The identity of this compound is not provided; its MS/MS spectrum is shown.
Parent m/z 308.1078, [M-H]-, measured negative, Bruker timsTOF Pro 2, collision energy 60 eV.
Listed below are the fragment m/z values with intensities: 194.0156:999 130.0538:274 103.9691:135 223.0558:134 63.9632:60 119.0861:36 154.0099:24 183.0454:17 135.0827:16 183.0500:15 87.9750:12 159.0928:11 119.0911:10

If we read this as [M-H]-, the neutral should be 308.1078 + 1.0073 = 309.1151 Da.
The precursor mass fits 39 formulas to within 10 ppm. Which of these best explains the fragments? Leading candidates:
C12H13F2N7O +0.4 ppm, 88%
C14H19N3O3S +1.2 ppm, 100%
C13H21ClFNO4 +2.5 ppm, 92%
C8H20N7O2PS +4.5 ppm, 100%
Result: C14H19N3O3S (+1.2 ppm, RDBE 7). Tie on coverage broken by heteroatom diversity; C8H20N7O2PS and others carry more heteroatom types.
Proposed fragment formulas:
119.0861 C9H11-, loss of C5H7N3O3S
63.9632 O2S-, loss of C14H18N3O
Matched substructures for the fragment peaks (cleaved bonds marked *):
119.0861 *c1ccc(CCC)cc1
In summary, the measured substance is CCCc1ccc(S(=O)(=O)Nc2nnc(CCC)o2)cc1, of composition C14H19N3O3S.
